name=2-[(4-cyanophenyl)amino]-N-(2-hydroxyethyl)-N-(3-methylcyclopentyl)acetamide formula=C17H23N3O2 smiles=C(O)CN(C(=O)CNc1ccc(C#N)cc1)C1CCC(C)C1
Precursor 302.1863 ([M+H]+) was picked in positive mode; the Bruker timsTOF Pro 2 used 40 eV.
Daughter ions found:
83.086:36,
102.035:30,
104.051:56,
131.061:1000,
144.139:103
Ion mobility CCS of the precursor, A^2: 181.3
